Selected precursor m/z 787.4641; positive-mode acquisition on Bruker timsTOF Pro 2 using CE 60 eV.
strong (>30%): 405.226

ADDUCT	[2M+Na]+
FORMULA	C22H30N4O2
PRECURSOR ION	C44H60N8NaO4+
FRAGMENTS	405.226 C22H30N4NaO2+
